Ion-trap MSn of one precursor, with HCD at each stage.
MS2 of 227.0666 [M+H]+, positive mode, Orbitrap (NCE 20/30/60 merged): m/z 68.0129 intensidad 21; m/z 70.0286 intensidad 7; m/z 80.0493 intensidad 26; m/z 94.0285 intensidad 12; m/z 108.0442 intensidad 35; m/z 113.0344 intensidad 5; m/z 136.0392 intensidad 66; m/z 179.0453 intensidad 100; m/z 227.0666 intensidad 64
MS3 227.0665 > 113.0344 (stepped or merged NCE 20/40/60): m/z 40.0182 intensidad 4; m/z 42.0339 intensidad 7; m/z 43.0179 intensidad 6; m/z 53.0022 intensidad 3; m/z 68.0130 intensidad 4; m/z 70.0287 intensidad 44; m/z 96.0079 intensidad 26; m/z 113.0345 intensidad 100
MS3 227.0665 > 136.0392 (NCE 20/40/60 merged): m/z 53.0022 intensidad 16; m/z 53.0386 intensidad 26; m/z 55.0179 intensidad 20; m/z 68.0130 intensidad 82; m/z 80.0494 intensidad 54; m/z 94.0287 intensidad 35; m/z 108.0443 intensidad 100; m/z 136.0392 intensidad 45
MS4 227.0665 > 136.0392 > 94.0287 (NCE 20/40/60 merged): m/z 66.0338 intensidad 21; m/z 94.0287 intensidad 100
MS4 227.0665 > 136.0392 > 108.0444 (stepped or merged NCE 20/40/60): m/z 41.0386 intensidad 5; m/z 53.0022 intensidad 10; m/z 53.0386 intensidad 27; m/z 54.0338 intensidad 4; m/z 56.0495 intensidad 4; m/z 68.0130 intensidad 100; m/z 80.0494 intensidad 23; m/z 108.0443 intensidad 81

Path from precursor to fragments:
C9H11N2O5+ -(C5H6O3)-> C4H5N2O2+
C9H11N2O5+ -(C2H5NO3)-> C7H6NO2+ -(C2H2O)-> C5H4NO+
C9H11N2O5+ -(C2H5NO3)-> C7H6NO2+ -(CO)-> C6H6NO+
{"formula": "C9H10N2O5", "smiles": "O=c1ccn2c(n1)OC1C(O)C(CO)OC12"}
